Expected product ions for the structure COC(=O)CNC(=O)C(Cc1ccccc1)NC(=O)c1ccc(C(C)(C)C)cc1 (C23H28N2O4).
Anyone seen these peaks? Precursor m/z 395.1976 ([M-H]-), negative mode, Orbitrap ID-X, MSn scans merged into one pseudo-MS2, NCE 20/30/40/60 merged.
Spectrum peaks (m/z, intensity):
n,mass,Abund [%]
1,186.055,100
2,41.998,40
3,176.107,33
4,218.081,30
5,142.066,20
6,158.060,16
7,115.055,14
8,395.195,13
9,140.050,5
10,319.180,4
11,131.050,4
12,103.055,3
